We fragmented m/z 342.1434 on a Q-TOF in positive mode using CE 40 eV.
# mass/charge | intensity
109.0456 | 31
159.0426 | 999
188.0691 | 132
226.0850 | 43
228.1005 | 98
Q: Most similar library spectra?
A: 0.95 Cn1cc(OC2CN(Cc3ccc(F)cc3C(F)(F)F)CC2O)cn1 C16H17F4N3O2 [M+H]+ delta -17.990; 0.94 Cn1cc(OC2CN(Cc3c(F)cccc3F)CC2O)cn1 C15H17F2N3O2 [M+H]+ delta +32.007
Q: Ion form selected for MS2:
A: [M+H]+
Q: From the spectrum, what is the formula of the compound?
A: C16H18F3N3O2
Q: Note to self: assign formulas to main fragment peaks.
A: 228.1005 C12H13F3N+; 226.0850 C12H11F3N+; 188.0691 C9H9F3N+; 159.0426 C8H6F3+
Q: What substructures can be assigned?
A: alcohol; tertiary amine; benzene ring; pyrrolidine; pyrazole; trifluoromethyl
Q: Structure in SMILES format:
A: Cn1cc(OC2CN(Cc3cccc(C(F)(F)F)c3)CC2O)cn1
